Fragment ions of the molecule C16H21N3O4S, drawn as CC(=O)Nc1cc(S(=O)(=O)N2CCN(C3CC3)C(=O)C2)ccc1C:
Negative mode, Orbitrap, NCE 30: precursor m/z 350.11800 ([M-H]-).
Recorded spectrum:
147.06857  3 C9H9NO- | 148.07632  30 C9H10NO- | 170.02765  10 C7H8NO2S- | 212.03810  100 C9H10NO3S- | 308.10727  4 C14H18N3O3S- | 350.11786  16 C16H20N3O4S-
